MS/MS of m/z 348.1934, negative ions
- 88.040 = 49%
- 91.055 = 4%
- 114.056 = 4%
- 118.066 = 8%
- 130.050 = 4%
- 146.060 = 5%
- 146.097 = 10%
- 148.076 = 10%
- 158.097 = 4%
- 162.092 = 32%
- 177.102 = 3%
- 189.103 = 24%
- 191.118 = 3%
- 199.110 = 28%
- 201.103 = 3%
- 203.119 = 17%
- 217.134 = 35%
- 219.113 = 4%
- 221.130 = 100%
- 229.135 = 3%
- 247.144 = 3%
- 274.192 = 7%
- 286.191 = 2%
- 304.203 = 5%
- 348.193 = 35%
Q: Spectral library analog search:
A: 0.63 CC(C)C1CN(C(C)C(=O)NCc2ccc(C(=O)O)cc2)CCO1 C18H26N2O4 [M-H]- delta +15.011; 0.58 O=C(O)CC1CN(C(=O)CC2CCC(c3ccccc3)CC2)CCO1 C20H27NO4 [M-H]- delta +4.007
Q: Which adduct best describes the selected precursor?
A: [M-H]-
Q: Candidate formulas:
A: C18H27N3O4 (+1.5 ppm), C16H32NO5P (-3.2 ppm), C16H24FN7O (-5.6 ppm), C9H26F3N9S (+6.5 ppm), C15H28F5NO2 (-9.6 ppm); 28 CHNOPSFCl formulas within 10 ppm
Q: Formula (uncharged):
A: C18H27N3O4
Q: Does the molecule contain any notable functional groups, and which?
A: carboxylic acid, amide, tertiary amine, benzene ring, morpholine
Q: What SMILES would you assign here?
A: Cc1cccc(CNC(=O)CN2CCOC(CN(C)CC(=O)O)C2)c1
Q: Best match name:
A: 2-[methyl({[4-({[(3-methylphenyl)methyl]carbamoyl}methyl)morpholin-2-yl]methyl})amino]acetic acid
Q: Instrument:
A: Bruker timsTOF Pro 2
Q: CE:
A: 40 eV
Q: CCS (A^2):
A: 181.3
